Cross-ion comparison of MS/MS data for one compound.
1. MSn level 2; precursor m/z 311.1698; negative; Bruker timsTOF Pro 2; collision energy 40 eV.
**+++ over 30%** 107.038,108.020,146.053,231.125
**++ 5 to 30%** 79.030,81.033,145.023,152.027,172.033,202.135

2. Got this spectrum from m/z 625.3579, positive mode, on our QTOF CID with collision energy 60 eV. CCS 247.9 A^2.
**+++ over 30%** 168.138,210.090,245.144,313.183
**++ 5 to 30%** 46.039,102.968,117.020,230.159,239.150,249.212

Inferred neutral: 312.1771 from 311.1698 as [M-H]-; 312.1753 from 625.3579 as [2M+H]+
Formula: C15H22F2N4O
Fragments: from the [2M+H]+ precursor, 168.138 C10H18NO+; 117.020 C5HN4+
Smiles: CC(C)(C)C1=CCN(C(=O)Nc2cnn(CC(F)F)c2)CC1
